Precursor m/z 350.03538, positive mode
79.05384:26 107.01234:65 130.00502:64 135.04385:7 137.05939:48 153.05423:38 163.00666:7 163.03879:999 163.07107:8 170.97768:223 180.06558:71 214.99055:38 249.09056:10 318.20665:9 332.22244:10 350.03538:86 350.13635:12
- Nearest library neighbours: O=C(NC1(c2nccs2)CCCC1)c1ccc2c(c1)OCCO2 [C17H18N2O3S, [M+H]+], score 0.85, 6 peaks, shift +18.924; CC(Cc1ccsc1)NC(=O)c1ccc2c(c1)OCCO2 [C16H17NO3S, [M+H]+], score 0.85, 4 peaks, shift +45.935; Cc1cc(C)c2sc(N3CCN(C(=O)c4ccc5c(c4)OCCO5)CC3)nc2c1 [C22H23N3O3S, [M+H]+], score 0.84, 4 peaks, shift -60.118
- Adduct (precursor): [M+H]+
- MolecularFormula: C15H12ClN3O3S
- Write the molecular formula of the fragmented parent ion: C15H13ClN3O3S+
- Best-matching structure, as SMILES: O=C(NC(=S)Nc1ccc(Cl)cn1)c1ccc2c(c1)OCCO2
- Instrument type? Orbitrap ID-X
- Collision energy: merged NCE 15/20/60
